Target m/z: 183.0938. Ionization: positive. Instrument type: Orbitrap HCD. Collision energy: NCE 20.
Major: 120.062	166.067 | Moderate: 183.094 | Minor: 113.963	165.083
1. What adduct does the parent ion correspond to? [M+H]+
2. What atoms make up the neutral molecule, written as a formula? C6H12F2N2O2
3. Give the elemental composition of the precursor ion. C6H13F2N2O2+
4. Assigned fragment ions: 166.067 C6H10F2NO2+, 165.083 C6H11F2N2O+, 120.062 C5H8F2N+
5. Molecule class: Carboxylic acids and derivatives / Amino acids, peptides, and analogues
6. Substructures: carboxylic acid, primary amine
7. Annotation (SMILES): C(N)(CCCN)(C(=O)O)C(F)F
8. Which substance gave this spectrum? Eflornithine
